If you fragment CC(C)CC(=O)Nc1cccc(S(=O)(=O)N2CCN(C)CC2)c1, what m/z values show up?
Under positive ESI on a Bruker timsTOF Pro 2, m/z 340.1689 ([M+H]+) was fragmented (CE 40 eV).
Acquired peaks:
70.065: 16 C4H8N+ | 84.068: 3 C4H8N2+ | 92.050: 3 C6H6N+ | 99.092: 77 C5H11N2+ | 100.100: 100 C5H12N2+ | 135.092: 4 | 176.108: 7 C11H14NO+ | 340.170: 13 C16H26N3O3S+
